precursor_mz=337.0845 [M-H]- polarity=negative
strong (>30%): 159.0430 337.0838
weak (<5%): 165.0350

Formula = C13H17F3N2O3S
Fragments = 159.0430 C8H6F3-
Smiles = FC(F)(F)c1ccccc1CCNS(=O)(=O)N1CCOCC1
Instrument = Bruker timsTOF Pro 2
Collision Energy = 20/40/60 eV combined
Ccs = 171.6
